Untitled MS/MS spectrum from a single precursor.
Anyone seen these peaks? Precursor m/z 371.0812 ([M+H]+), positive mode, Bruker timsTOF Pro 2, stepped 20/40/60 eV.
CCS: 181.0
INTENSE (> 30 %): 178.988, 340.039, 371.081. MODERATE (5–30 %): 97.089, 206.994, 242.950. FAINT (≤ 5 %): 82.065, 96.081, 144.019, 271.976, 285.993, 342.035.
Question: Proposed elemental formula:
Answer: C14H18ClF3N2O2S
Question: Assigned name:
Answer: ({1-[4-chloro-3-(trifluoromethyl)benzenesulfonyl]piperidin-4-yl}methyl)(methyl)amine
Question: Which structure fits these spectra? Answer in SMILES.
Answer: CNCC1CCN(S(=O)(=O)c2ccc(Cl)c(C(F)(F)F)c2)CC1
